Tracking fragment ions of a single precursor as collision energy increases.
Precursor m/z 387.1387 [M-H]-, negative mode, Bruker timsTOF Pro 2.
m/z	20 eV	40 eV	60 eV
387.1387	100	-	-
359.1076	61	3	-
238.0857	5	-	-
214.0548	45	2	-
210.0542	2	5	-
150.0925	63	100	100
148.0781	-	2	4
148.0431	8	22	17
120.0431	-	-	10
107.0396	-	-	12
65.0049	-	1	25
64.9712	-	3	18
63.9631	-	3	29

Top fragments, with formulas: 359.1076 C18H19N2O4S-, 214.0548 C9H12NO3S-, 148.0431 C5H10NO2S-, 107.0396 C3H9NOS-, 65.0049 C4HO-, 64.9712 HO2S-, 63.9631 O2S-
Give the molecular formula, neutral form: C20H24N2O4S
Enter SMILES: O=C(NC1(c2ccccc2)CCC1)c1ccc(S(=O)(=O)N2CCCCC2)o1
